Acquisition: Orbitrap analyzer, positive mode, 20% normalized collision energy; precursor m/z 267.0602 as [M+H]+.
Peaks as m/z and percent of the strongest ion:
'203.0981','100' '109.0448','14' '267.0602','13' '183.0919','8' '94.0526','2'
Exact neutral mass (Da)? 266.0525. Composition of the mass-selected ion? C12H12FN2O2S+. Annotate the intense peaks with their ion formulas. 109.0448 C7H6F+. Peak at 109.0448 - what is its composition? C7H6F+. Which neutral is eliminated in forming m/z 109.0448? C5H6N2O2S. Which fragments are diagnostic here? 109.0448 = fluorobenzyl. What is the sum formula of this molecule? C12H11FN2O2S. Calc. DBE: 8. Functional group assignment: sulfonamide; benzene ring; pyridine; aryl fluoride. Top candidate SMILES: O=S(=O)(Cc1ccc(F)cc1)Nc1cccnc1.
